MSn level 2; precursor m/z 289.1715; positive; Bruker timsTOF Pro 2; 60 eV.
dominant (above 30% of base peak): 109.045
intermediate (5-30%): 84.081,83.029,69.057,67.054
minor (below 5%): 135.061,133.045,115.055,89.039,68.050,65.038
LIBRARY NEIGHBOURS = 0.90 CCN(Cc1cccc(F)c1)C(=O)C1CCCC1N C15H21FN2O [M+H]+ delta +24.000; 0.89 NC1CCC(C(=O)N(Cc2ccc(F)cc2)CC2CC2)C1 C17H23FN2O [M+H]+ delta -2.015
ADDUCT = [M+H-H2O]+
NEUTRAL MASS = 306.1744
FORMULA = C17H23FN2O2
FRAGMENTS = 109.045 C7H6F+; 84.081 C5H10N+; 69.057 C4H7N+; 68.050 C4H6N+; 67.054 C5H7+
RDBE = 7
SMILES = O=C(NCC(O)C1CC1)NCC1(c2ccc(F)cc2)CCC1
